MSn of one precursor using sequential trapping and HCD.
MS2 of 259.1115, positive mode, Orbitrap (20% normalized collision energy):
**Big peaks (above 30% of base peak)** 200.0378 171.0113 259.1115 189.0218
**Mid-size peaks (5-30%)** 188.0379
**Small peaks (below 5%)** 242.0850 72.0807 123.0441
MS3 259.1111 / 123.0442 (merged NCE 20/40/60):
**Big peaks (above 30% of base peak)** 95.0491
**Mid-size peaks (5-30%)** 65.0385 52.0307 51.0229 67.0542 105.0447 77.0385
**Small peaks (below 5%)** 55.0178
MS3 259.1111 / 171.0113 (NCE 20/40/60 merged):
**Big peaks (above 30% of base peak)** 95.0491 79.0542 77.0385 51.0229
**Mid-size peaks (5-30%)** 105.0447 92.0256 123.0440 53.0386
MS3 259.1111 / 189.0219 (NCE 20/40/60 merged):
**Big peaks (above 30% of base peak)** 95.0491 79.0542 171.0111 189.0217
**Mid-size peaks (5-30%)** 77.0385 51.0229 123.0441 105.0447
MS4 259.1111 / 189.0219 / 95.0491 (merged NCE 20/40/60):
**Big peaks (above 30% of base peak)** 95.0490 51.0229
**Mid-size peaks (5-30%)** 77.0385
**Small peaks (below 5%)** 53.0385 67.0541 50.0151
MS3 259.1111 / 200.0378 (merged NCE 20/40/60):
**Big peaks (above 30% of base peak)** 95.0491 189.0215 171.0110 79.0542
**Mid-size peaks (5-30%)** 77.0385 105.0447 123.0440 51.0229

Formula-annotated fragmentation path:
C11H19N2O3S+, minus C4H12N2 gives C7H7O3S+
C11H19N2O3S+, minus C3H9N gives C8H10NO3S+
Which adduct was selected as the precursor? [M+H]+. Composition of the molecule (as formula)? C11H18N2O3S. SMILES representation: COc1ccccc1S(=O)(=O)NCCC(C)N.
